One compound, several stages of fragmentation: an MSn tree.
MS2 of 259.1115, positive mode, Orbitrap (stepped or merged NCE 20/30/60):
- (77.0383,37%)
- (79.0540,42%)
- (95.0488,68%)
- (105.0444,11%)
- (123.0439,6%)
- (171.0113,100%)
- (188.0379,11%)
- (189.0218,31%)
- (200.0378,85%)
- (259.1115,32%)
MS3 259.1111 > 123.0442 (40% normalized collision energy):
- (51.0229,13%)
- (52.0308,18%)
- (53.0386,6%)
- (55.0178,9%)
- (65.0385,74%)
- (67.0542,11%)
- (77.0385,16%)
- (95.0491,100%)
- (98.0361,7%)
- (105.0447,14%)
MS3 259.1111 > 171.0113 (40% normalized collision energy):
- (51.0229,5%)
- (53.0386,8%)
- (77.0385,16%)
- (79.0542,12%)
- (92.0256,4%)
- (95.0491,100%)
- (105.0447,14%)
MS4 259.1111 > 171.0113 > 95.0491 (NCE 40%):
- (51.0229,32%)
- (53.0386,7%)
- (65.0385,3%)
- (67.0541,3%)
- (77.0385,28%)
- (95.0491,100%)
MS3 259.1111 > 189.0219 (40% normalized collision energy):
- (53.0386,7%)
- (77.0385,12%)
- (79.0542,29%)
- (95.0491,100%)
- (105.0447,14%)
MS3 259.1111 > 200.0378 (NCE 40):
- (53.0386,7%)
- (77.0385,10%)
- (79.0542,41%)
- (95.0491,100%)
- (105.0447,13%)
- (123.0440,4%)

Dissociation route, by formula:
C11H19N2O3S+ -(C4H12N2)-> C7H7O3S+ -(CO2S)-> C6H7O+
C11H19N2O3S+ -(C3H9N)-> C8H10NO3S+
1. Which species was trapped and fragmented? [M+H]+
2. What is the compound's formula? C11H18N2O3S
3. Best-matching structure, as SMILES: COc1ccccc1S(=O)(=O)NCCC(C)N
